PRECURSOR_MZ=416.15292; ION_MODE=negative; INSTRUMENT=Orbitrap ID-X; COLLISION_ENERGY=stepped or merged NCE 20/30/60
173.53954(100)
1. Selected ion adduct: [M-H]-
2. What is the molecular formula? C23H20FN5O2
